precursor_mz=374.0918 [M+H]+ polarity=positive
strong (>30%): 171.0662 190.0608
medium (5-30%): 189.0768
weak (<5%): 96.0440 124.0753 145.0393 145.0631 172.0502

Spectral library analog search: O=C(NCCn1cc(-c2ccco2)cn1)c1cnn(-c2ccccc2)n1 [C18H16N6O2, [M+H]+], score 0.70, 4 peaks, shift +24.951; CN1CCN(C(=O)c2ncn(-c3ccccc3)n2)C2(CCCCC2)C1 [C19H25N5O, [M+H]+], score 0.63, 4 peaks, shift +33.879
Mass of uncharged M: 373.0845
Which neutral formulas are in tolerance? C16H15N5O4S (+0.1 ppm), C8H16F5N5O4S (+0.6 ppm), C17H21Cl2NO4 (-0.6 ppm), C14H17FN3O6P (+1.7 ppm), C12H18ClF2N3O6 (-1.9 ppm); 73 CHNOPSFCl formulas within 5 ppm
Which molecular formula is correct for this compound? C16H15N5O4S
Connectivity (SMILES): CCOc1ncccc1S(=O)(=O)NC(=O)c1ccc(-n2cnnc2)cc1
Instrument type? Orbitrap ID-X
Which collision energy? NCE 45%
